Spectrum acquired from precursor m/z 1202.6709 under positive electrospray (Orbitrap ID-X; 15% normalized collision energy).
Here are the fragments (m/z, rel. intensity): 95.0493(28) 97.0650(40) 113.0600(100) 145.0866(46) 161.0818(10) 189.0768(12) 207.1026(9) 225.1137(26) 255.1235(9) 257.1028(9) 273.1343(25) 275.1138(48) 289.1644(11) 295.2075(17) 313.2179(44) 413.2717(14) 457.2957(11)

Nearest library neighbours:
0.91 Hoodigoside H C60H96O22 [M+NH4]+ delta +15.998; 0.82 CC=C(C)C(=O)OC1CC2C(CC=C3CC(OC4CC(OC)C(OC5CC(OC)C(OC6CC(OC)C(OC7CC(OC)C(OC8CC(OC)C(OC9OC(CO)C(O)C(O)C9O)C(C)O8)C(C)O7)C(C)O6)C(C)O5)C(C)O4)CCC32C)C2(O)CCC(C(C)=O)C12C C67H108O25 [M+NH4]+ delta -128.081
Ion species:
[M+NH4]+
Exact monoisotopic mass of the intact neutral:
1184.6342
What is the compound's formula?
C60H96O23
Peak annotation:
457.2957 C28H41O5+; 313.2179 C21H29O2+; 275.1138 C12H19O7+; 273.1343 C13H21O6+; 189.0768 C8H13O5+; 113.0600 C6H9O2+; 97.0650 C6H9O+; 95.0493 C6H7O+
NP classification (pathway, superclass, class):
Terpenoids > Steroids > Pregnane steroids
SMILES:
CC=C(C)C(=O)OC1CC2C(CC=C3CC(OC4CC(OC)C(OC5CC(OC)C(OC6OC(C)C(OC7CC(OC)C(OC8OC(CO)C(O)C(O)C8O)C(C)O7)C(OC)C6O)C(C)O5)C(C)O4)CCC32C)C2(O)CCC(C(C)=O)C12C
Known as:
Hoodigoside G
